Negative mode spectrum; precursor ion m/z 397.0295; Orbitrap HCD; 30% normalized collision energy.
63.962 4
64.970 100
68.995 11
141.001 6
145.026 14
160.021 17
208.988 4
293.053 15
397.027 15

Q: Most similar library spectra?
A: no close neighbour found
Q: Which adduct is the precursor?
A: [M-H]-
Q: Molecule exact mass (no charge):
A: 398.0371
Q: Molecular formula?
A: C17H13F3N2O2S2
Q: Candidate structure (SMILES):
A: O=S(=O)(NCc1ccnc(-c2ccsc2)c1)c1ccccc1C(F)(F)F
